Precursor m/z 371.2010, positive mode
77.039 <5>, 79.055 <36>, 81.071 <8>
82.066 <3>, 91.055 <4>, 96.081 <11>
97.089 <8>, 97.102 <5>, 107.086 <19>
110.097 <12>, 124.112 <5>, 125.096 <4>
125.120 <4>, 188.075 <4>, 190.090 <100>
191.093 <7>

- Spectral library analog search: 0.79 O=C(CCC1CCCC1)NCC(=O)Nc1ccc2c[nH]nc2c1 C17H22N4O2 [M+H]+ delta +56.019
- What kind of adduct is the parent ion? [M+H]+
- What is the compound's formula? C18H30N2O4S
- Resolved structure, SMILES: O=C(CCC1CCCC1)NCC(=O)N1CCCC2(CCS(=O)(=O)C2)C1
- Instrument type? Bruker timsTOF Pro 2
- CE: 60 eV
- Collision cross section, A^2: 184.7
